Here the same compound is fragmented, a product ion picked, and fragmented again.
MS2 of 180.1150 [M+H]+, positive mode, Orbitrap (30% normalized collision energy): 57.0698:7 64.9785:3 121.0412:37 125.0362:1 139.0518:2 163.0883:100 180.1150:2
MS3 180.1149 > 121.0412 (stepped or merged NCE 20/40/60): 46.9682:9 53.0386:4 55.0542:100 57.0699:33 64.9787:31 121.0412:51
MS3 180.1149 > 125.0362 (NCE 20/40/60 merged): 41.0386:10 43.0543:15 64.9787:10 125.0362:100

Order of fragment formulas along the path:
C7H19NO2P+ -(C3H9N)-> C4H10O2P+
{"formula": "C7H18NO2P", "class": "Organophosphorus compounds", "smiles": "CCCCP(=O)(O)CCCN"}
